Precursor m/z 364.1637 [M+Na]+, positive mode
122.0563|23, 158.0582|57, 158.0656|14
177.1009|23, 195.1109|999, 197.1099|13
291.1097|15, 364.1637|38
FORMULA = C19H23N3O3
SMILES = CNC(=O)CC1(O)CCCN(C(=O)c2ccc(-c3ccccc3)[nH]2)C1
INSTRUMENT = Bruker timsTOF Pro 2
COLLISION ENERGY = 40 eV
CCS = 192.4
